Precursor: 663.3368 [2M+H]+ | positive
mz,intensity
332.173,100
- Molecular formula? C16H21N5O3
- Formula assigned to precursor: C32H43N10O6+
- Which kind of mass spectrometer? Bruker timsTOF Pro 2
- Energy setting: 20 eV
- CCS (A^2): 234.2
